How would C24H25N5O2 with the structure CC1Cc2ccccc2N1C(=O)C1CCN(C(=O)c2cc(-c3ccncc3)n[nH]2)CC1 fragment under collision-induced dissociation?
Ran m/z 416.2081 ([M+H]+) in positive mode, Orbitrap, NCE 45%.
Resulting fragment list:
[190.0610, 100]
[112.0755, 75]
[172.0504, 45]
[245.1650, 18]
[116.0493, 17]
[416.2081, 10]
[144.0442, 9]
[134.0962, 8]
[84.0805, 5]
